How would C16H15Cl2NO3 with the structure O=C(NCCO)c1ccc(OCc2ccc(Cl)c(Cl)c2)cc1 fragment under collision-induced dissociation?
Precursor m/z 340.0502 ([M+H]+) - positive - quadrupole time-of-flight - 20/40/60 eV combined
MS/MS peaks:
strong (>30%): 158.9769 278.9981
medium (5-30%): 123.0000
Ion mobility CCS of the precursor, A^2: 186.7
